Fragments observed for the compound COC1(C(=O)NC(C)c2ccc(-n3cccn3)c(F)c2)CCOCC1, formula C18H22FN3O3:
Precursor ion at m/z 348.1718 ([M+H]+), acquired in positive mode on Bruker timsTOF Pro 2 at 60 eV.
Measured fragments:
MAJOR (30-100%):
115.0546,135.0608,142.0658,148.0562 [C9H7FN+],162.0705 [C10H9FN+],189.0830 [C11H10FN2+]
MODERATE (5-30%):
101.0387 [C8H5+],168.0689
CCS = 186.8
